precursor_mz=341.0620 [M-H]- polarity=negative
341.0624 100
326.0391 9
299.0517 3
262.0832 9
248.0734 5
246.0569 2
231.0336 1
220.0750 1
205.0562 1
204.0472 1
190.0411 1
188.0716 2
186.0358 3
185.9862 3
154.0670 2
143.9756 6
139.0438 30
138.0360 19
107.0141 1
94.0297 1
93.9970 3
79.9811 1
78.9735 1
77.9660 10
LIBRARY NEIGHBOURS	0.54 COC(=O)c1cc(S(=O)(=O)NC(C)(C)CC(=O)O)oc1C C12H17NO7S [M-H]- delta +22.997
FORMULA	C14H15FN2O5S
GROUPS	amide, methoxy, sulfonamide, benzene ring, furan, aryl fluoride
SMILES	S(N)(=O)(=O)c1cc(C(=O)N(C)c2ccc(OC)c(F)c2)c(C)o1
INSTRUMENT	Bruker timsTOF Pro 2
COLLISION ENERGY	stepped 20/40/60 eV
CCS	173.2
